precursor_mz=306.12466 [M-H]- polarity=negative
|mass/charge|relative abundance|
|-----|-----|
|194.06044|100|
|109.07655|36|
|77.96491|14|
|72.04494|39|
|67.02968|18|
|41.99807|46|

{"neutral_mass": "307.1321", "formula": "C18H17N3O2", "smiles": "CNC(=O)CCNC(=O)c1ccccc1-c1ccccc1C#N", "instrument": "Orbitrap ID-X", "collision_energy": "NCE 60"}
